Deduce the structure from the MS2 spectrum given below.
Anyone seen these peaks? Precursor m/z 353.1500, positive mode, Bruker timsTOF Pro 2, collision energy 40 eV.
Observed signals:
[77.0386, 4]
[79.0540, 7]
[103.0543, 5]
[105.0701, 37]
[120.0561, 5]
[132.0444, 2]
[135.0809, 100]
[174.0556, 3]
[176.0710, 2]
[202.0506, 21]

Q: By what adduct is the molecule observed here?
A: [M+H]+
Q: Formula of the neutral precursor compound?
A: C20H20N2O4
Q: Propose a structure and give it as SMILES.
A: COc1ccccc1C(C)NC(=O)c1cccc(N2C(=O)CCC2=O)c1
Q: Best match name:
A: 3-(2,5-dioxopyrrolidin-1-yl)-N-[1-(2-methoxyphenyl)ethyl]benzamide
